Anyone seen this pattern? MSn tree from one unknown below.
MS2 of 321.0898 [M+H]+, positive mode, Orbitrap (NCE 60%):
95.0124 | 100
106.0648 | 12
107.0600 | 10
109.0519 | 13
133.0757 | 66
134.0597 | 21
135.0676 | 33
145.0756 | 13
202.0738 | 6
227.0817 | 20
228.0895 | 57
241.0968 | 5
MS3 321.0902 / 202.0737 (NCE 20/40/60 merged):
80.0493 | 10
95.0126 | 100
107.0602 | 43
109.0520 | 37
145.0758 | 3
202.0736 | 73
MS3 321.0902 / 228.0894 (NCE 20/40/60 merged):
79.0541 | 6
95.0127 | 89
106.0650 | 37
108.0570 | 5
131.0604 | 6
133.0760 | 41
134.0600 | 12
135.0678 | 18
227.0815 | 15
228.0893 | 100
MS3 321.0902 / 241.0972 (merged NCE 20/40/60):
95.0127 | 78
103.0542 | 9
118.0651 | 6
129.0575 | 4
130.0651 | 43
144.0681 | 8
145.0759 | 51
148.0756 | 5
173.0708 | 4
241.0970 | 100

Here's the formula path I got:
C15H17N2O4S+, minus C4H7O2S gives C11H10N2O2+
C15H17N2O4S+, minus C2H5O2S gives C13H12N2O2+
C15H17N2O4S+, minus CH4O2S gives C14H13N2O2+
{"formula": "C15H16N2O4S", "smiles": "O=C(Nc1ccc(N2CCCCS2(=O)=O)cc1)c1ccco1"}
